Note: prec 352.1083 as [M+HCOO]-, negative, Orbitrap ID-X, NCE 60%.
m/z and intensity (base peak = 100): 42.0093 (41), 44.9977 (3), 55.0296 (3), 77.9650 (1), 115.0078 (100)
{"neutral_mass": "307.1103", "formula": "C13H17N5O2S", "fragments": "115.0078 C2H3N4S-", "smiles": "CCOc1ccc(NC(=O)C(C)Sc2nnnn2C)cc1"}
